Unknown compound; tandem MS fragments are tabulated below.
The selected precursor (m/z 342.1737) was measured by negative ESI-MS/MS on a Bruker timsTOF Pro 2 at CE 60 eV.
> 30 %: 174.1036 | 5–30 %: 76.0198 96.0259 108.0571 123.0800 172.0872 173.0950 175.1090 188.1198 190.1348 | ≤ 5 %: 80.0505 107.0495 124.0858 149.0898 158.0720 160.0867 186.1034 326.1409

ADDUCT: [M-H]-
NEUTRAL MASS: 343.1808
FRAGMENTS: 190.1348 C11H16N3-, 188.1198 C11H14N3-, 174.1036 C10H12N3-, 172.0872 C10H10N3-, 158.0720 C9H8N3-, 123.0800 C8H11O-, 108.0571 C5H6N3-, 96.0259 C5H3FN-
FORMULA: C18H22FN5O
RDBE: 10
SMILES: c1cc(C(=O)N2CC(c3nc(C(C)C)n[nH]3)C(C3CC3)C2)c(F)cn1
